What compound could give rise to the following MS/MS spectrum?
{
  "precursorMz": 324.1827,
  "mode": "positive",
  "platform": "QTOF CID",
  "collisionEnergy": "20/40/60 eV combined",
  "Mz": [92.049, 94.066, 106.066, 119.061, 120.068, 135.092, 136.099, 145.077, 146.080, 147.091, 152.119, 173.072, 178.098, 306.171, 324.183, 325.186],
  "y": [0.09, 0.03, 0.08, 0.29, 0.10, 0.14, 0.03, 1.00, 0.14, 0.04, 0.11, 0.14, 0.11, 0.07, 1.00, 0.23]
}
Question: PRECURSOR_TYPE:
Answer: [M+H]+
Question: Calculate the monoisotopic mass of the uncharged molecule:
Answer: 323.1746
Question: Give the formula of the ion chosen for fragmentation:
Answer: C18H22N5O+
Question: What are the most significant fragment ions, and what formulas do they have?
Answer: 145.077 C9H9N2+, 135.092 C8H11N2+, 119.061 C7H7N2+
Question: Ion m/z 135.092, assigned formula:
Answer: C8H11N2+
Question: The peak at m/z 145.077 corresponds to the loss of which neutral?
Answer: C9H13N3O
Question: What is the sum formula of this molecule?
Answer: C18H21N5O
Question: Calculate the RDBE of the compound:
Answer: 11
Question: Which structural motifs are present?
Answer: amide, aniline nitrogen, pyridine, imidazole
Question: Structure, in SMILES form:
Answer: Cc1cccn2cc(CC(=O)NCc3ccnc(N(C)C)c3)nc12
